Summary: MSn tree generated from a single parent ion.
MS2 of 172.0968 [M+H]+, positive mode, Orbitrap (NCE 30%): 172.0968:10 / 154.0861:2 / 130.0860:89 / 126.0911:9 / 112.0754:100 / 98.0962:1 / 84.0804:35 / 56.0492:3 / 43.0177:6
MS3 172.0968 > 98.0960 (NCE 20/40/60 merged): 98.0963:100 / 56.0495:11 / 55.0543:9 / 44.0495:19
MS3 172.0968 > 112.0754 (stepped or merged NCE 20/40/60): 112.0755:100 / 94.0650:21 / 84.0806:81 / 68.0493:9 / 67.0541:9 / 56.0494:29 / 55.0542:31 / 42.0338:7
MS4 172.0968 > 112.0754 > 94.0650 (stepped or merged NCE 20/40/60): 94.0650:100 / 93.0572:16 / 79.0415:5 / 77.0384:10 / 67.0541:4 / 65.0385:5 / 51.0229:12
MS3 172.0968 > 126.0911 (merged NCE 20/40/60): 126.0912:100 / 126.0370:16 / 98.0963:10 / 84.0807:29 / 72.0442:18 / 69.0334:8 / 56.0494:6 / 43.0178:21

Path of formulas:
C8H14NO3+ -(C2H2O3)-> C6H12N+
C8H14NO3+ -(C2H4O2)-> C6H10NO+ -(H2O)-> C6H8N+
C8H14NO3+ -(CH2O2)-> C7H12NO+
{"formula": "C8H13NO3", "smiles": "CC(=O)N1CCC(C(=O)O)CC1"}
